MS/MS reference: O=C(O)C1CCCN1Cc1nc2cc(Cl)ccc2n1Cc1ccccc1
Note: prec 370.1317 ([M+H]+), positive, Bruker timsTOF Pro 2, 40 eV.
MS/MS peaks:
'255.0690','1000' <C15H12ClN2+>;'253.0538','241' <C15H10ClN2+>;'243.0688','26' <C14H12ClN2+>;'240.0458','31';
'220.1004','64' <C15H12N2+>;'219.0924','45' <C15H11N2+>;'128.0715','283' <C6H10NO2+>;'100.0762','204' <C5H10NO+>;
'91.0550','189' <C7H7+>
